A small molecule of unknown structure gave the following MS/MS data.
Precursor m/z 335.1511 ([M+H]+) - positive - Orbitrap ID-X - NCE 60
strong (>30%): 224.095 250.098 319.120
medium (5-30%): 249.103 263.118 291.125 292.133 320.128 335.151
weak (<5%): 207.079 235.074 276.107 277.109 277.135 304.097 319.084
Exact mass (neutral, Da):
334.1430
Identify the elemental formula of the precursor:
C19H19N4O2+
Anyone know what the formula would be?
C19H18N4O2
functional_groups:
lactam; methoxy; benzene ring; imidazole
Assigned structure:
COc1ccc(-c2nc3ccc(C4=NNC(=O)CC4C)cc3[nH]2)cc1
Which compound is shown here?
pimobendan
